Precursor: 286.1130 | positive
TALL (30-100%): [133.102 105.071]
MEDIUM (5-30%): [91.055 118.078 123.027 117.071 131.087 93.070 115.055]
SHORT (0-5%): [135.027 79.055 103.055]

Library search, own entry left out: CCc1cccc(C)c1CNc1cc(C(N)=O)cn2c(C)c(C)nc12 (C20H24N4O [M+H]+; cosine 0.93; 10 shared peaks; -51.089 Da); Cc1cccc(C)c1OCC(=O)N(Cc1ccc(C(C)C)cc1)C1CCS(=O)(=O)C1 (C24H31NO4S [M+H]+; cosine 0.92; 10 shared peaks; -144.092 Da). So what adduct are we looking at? [M+H]+. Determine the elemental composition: C14H15N5S. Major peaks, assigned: 133.102 C10H13+, 131.087 C10H11+, 123.027 C7H7S+, 118.078 C9H10+, 117.071 C9H9+, 105.071 C8H9+, 93.070 C7H9+, 91.055 C7H7+. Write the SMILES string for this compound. CC(C)c1ccc(CSc2ccc3nnnn3n2)cc1. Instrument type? Bruker timsTOF Pro 2. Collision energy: 40 eV. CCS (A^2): 174.4.
